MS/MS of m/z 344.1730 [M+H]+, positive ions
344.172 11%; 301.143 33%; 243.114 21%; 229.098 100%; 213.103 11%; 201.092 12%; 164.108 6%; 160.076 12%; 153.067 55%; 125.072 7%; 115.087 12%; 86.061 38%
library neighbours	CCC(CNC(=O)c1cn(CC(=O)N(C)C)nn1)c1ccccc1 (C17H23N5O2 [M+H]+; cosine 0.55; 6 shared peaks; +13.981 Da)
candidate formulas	C17H21N5O3 (+3.7 ppm), C15H31Cl2NO3 (-6.9 ppm), C16H25NO7 (+7.6 ppm); 41 CHNOPSFCl formulas within 10 ppm
formula	C17H21N5O3
fragments	164.108 C10H14NO+, 160.076 C10H10NO+, 86.061 C4H8NO+
rdbe	10
smiles	COc1ccc2c(c1NC(=O)c1cn(CC(=O)N(C)C)nn1)CCC2
name	1-[(dimethylcarbamoyl)methyl]-N-(5-methoxy-2,3-dihydro-1H-inden-4-yl)-1H-1,2,3-triazole-4-carboxamide
instrument	Bruker timsTOF Pro 2
collision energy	20/40/60 eV combined
